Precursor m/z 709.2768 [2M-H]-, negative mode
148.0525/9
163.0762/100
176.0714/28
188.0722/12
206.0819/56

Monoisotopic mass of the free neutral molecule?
355.1420
Identify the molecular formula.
C20H21NO5
Which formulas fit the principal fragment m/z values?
206.0819 C11H12NO3-, 176.0714 C10H10NO2-, 163.0762 C10H11O2-
Structure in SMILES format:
c1cccc(C(CNC(=O)C2COc3cc(OC)ccc3C2)C(=O)O)c1
Identify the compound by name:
3-[(7-methoxy-3,4-dihydro-2H-1-benzopyran-3-yl)formamido]-2-phenylpropanoic acid
Which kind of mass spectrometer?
Bruker timsTOF Pro 2
Energy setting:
60 eV
CCS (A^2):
265.5
